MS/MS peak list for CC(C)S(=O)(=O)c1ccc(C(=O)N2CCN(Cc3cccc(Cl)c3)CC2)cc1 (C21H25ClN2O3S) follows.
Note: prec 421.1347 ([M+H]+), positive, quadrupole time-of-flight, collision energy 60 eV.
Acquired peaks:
125.015	100	C7H6Cl+
121.029	87
168.997	22	C7H5O3S+
93.034	12
89.039	11	C7H5+
173.083	7
104.026	5
99.000	4
211.041	2	C10H11O3S+
Ion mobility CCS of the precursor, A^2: 215.3
